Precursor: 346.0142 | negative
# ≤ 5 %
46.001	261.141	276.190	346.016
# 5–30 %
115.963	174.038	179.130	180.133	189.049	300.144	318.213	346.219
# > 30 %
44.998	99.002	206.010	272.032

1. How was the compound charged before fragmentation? [M-H]-
2. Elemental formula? C15H13N3OS3
3. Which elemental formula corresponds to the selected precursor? C15H12N3OS3-
4. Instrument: Orbitrap ID-X
5. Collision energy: 30% (normalized)
